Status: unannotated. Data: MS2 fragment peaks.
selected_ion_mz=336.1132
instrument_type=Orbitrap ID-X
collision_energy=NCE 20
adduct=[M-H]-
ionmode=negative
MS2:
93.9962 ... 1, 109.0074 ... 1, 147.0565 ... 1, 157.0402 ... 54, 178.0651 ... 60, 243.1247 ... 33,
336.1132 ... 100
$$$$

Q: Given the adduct [M-H]-, what is the neutral mass? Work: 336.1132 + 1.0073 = 337.1205 Da.
How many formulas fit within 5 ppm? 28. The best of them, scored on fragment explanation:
C14H19N5O3S -1.1 ppm, 100%
C10H23F3N3O2PS +1.2 ppm, 99%
C12H13F2N9O -1.9 ppm, 76%
C11H20FN5O4S -4.5 ppm, 78%
C14H19N5O3S is favoured by the fragmentation data (-1.1 ppm; RDBE 8).
Assigned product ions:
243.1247 C13H15N4O-, loss of CH3NO2S
178.0651 C5H12N3O2S-, loss of C9H6N2O
Substructure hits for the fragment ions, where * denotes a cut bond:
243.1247 *N1CCN(C(=O)Cc2c[nH]c3ncccc23)CC1
178.0651 *N1CCN(S(=O)(=O)NC)CC1
Conclusion: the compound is CNS(=O)(=O)N1CCN(C(=O)Cc2c[nH]c3ncccc23)CC1, formula C14H19N5O3S.
